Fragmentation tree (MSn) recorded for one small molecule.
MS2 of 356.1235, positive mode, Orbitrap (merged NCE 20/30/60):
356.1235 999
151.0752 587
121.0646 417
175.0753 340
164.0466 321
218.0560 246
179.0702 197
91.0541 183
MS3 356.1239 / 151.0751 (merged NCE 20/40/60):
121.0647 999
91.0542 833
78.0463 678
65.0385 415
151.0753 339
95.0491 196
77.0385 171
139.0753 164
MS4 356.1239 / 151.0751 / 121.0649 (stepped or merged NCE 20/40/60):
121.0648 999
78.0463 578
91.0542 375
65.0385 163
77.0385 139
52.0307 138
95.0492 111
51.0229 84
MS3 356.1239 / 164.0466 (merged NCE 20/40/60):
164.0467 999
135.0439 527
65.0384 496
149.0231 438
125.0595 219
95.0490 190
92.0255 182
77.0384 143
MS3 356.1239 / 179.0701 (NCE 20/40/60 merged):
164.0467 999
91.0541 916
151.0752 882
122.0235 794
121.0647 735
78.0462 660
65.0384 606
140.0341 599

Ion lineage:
C18H18N3O5+, minus C9H7N3O3 gives C9H11O2+, minus CH2O gives C8H9O+
C18H18N3O5+, minus C9H10N3O2 gives C9H8O3+
C18H18N3O5+, minus C8H7N3O2 gives C10H11O3+
Precursor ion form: [M+H]+
What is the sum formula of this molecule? C18H17N3O5
Give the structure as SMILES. COc1ccc(OC)c(C(=O)Cn2cccc(-c3nc(C)no3)c2=O)c1
